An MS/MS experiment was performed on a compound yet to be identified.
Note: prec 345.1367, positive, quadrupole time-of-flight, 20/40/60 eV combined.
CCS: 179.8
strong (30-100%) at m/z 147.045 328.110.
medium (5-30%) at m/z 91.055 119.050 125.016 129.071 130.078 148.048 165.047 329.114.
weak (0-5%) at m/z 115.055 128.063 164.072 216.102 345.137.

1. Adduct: [M+H]+
2. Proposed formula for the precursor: C19H22ClN2O2+
3. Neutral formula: C19H21ClN2O2
4. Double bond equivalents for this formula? 10
5. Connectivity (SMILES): c1(C2CCCN2C(=O)c2cccc(C(N)CO)c2)ccc(Cl)cc1
